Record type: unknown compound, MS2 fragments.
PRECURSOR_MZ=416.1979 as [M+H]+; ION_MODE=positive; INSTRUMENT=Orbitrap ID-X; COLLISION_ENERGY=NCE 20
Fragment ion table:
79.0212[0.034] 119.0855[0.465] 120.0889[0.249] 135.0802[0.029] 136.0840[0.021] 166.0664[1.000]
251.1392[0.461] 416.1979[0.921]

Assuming [M+H]+, what neutral mass results? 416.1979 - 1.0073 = 415.1906 Da.
55 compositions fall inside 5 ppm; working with C22H26FN3O4 (-0.3 ppm; RDBE 11).
Interpretation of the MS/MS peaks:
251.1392 C13H19N2O3+, loss of C9H8FNO
166.0664 C9H9FNO+, loss of C13H18N2O3
Likely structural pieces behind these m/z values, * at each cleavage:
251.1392 *N1CCN(c2cccc3c2OCC(CO)O3)CC1
166.0664 *CCNC(=O)c1ccc(F)cc1
What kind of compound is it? Organoheterocyclic compounds > Diazinanes > Piperazines
The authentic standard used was Flesinoxan, C22H26FN3O4, SMILES O=C(NCCN1CCN(c2cccc3c2OCC(CO)O3)CC1)c1ccc(F)cc1.
